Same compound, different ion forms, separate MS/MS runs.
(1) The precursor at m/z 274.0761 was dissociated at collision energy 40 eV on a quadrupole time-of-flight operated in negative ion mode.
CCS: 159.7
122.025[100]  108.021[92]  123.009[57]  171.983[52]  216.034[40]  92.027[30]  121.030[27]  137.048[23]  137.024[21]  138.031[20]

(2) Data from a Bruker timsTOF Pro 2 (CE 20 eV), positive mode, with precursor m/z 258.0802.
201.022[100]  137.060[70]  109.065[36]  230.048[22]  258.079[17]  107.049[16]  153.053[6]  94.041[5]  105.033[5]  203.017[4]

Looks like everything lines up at 275.0834 from 274.0761 as [M-H]-, 275.0835 from 258.0802 as [M+H-H2O]+ neutral.
Identify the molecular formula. C11H17NO5S. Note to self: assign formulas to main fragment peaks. from the [M-H]- precursor, 216.034 C8H10NO4S-; 121.030 C7H5O2-; 92.027 C6H4O-. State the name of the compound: N-(3-hydroxypropyl)-2,5-dimethoxybenzene-1-sulfonamide. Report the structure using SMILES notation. COc1ccc(OC)c(S(=O)(=O)NCCCO)c1.
